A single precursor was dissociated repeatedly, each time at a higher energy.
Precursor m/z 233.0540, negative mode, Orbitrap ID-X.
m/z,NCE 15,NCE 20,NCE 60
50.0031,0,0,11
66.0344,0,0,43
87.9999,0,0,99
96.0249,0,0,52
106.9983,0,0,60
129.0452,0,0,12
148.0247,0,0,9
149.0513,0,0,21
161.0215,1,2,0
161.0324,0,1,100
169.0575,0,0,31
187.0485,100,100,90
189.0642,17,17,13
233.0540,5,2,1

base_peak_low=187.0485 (C8H6F3N2-); base_peak_high=161.0324 (C6H4F3N2-)
ADDUCT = [M-H]-
FORMULA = C9H9F3N2O2
SMILES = O=C(O)c1c(C(F)(F)F)nc2n1CCCC2
